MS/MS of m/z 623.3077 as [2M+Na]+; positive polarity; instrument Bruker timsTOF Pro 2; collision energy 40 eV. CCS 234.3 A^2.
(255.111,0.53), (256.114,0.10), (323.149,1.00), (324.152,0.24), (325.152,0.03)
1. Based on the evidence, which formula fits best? C16H20N4O2
2. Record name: 2-methyl-N-{4-[3-(1H-pyrazol-1-yl)propanamido]phenyl}propanamide
3. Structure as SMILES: CC(C)C(=O)Nc1ccc(NC(=O)CCn2cccn2)cc1
